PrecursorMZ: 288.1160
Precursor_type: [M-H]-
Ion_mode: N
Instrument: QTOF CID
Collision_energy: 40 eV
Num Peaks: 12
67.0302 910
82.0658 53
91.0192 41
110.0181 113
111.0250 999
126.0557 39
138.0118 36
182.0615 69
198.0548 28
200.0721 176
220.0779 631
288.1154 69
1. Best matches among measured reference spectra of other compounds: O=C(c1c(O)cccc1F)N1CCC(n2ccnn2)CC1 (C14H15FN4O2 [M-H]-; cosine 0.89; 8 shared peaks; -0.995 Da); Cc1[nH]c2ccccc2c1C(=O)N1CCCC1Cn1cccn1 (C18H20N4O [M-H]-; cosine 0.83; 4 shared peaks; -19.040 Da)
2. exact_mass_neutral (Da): 289.1227
3. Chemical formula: C15H16FN3O2
4. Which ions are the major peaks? 220.0779 C12H11FNO2-, 200.0721 C12H10NO2-, 182.0615 C12H8NO-, 111.0250 C6H4FO-, 91.0192 C6H3O-, 82.0658 C5H8N-, 67.0302 C3H3N2-
5. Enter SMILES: O=C(c1c(O)cccc1F)N1CCCC(n2cccn2)C1
6. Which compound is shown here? 3-fluoro-2-[3-(1H-pyrazol-1-yl)piperidine-1-carbonyl]phenol
